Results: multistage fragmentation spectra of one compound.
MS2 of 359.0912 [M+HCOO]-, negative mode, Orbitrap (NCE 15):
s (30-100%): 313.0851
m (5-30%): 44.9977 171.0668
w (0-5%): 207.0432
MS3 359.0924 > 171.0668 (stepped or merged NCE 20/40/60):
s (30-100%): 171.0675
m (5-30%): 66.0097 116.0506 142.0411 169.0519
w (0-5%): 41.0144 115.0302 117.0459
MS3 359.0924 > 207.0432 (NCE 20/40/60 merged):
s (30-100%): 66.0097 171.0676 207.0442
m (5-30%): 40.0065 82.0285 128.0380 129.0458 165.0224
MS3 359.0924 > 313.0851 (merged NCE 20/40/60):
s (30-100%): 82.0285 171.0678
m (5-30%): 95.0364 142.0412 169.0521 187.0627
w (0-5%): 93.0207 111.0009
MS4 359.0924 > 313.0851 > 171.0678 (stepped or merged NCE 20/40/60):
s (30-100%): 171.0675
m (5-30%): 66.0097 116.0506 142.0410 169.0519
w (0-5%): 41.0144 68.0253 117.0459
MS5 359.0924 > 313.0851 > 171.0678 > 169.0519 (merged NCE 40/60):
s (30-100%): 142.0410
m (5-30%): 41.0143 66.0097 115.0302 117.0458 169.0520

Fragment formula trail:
C17H16ClN4O3- -(C8H9ClO3)-> C9H7N4-
C17H16ClN4O3- -(CH2O2)-> C16H14ClN4O- -(C7H7ClO)-> C9H7N4- -(H2)-> C9H5N4-
- what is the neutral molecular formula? C16H15ClN4O
- SMILES: Clc1cccc(COc2ccccc2CNc2ncn[nH]2)c1
